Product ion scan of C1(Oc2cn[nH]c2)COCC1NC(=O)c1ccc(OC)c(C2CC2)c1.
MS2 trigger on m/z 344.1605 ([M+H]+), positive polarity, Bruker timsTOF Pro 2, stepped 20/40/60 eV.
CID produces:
175.076 100 C11H11O2+
115.054 9 C9H7+
91.055 7 C7H7+
132.057 6 C7H6N3+
344.161 5 C18H22N3O4+
104.062 5 C8H8+
131.049 3 C9H7O+
147.081 3 C10H11O+
244.134 3 C15H18NO2+
117.070 2 C9H9+
103.054 2 C8H7+
CCS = 181.6
